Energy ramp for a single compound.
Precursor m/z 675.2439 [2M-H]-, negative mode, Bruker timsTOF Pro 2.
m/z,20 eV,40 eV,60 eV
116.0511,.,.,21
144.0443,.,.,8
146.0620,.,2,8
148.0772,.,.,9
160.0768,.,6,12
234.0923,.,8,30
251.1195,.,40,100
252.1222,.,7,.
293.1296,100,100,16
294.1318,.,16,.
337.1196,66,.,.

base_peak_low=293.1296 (C18H17N2O2-); base_peak_high=251.1195 (C16H15N2O-)
Q: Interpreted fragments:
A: 337.1196 C19H17N2O4-, 293.1296 C18H17N2O2-, 251.1195 C16H15N2O-, 234.0923 C16H12NO-, 160.0768 C10H10NO-, 116.0511 C8H6N-
Q: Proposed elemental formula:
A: C19H18N2O4
Q: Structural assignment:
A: CC(=O)N1c2ccccc2CC1C(=O)NC(C(=O)O)c1ccccc1
